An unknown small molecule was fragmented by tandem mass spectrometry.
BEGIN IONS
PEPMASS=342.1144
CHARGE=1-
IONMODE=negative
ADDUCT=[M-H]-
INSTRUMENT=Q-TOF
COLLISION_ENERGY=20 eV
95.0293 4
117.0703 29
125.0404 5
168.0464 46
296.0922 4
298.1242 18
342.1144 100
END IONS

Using [M-H]-, the arithmetic 342.1144 + 1.0073 gives 343.1217 Da for M.
Of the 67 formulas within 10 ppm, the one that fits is C19H18FNO4 (-0.9 ppm, RDBE 11).
Observed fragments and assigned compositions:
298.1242 C18H17FNO2-, loss of carbon dioxide (CO2)
296.0922 C17H14NO4-, loss of C2H3F
168.0464 C8H7FNO2-, loss of C11H10O2
125.0404 C7H6FO-, loss of C12H11NO3
117.0703 C9H9-, loss of C10H8FNO4
95.0293 C6H4F-, loss of C13H13NO4
Putative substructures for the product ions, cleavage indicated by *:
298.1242 *C1CN(C(=O)c2cc(F)ccc2OC)CC1c1ccccc1
168.0464 *N(*)C(=O)c1cc(F)ccc1OC
125.0404 *c1cc(F)ccc1OC
95.0293 *c1ccc(F)cc1*
We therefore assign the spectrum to COc1ccc(F)cc1C(=O)N1CC(C(=O)O)C(c2ccccc2)C1, a compound of formula C19H18FNO4.
